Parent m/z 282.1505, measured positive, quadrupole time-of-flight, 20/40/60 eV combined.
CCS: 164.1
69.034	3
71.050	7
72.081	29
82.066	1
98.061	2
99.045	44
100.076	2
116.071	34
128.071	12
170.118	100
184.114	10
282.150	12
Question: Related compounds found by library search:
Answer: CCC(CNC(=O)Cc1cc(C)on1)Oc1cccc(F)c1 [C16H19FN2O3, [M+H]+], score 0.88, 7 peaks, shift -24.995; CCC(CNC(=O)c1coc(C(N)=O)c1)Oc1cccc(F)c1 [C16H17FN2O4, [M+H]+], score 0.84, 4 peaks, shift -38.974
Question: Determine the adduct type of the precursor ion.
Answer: [M+H]+
Question: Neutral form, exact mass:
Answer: 281.1427
Question: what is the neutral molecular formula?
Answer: C15H20FNO3
Question: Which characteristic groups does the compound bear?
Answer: amide; benzene ring; aryl fluoride
Question: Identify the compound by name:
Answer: N-[2-(2-fluorophenoxy)butyl]oxolane-3-carboxamide
Question: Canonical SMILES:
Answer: O1CCC(C(=O)NCC(CC)Oc2ccccc2F)C1
